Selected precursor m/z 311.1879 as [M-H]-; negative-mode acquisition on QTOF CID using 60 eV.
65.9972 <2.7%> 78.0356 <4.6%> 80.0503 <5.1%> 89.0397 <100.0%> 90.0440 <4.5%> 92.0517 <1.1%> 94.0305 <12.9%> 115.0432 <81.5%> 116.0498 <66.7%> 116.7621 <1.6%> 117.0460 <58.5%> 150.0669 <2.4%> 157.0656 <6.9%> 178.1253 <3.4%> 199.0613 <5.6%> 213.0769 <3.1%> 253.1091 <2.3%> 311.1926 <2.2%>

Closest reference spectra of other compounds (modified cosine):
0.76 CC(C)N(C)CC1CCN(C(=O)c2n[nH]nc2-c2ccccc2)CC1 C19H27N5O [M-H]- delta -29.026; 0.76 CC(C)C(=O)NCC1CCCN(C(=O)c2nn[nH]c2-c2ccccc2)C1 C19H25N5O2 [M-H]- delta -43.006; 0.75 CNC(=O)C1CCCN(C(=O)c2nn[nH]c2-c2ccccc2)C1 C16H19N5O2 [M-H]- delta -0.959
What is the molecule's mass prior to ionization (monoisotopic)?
312.1950
Formula:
C18H24N4O
What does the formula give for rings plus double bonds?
9
Notes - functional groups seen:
amide, benzene ring, piperidine
2D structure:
CC(C)CC1CCCN(C(=O)c2nn[nH]c2-c2ccccc2)C1
